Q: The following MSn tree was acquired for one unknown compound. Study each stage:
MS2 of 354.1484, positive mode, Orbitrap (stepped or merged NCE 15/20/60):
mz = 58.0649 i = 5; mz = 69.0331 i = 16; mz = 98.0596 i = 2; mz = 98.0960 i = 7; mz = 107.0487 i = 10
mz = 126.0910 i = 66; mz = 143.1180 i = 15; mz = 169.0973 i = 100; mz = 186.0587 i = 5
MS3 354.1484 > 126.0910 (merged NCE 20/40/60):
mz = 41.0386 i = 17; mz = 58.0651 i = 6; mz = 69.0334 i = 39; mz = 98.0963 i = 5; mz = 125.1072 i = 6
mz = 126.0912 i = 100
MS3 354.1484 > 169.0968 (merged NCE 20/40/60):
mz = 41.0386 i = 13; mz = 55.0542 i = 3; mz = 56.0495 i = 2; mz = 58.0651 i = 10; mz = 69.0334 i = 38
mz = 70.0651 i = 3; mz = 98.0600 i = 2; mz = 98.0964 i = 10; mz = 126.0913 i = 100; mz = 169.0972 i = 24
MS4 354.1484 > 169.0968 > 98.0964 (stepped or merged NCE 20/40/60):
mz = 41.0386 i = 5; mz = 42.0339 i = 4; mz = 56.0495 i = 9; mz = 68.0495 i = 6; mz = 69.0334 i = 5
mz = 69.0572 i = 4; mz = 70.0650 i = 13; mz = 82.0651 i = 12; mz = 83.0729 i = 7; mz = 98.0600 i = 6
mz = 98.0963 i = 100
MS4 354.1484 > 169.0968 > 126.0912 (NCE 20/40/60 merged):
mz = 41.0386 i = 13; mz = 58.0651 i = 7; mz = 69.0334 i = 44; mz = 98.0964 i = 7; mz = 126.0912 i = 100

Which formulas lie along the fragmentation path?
C16H24N3O4S+ -(C9H12N2O3S)-> C7H12NO+
C16H24N3O4S+ -(C8H11NO2S)-> C8H13N2O2+ -(C2HNO2)-> C6H12N+
C16H24N3O4S+ -(C8H11NO2S)-> C8H13N2O2+ -(CHNO)-> C7H12NO+
- The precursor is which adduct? [M+H]+
- Proposed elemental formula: C16H23N3O4S
- Candidate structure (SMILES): CC(CN1CCCC1=O)NC(=O)NCc1ccc(S(C)(=O)=O)cc1
- What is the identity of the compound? 1-[(4-methanesulfonylphenyl)methyl]-3-[1-(2-oxopyrrolidin-1-yl)propan-2-yl]urea
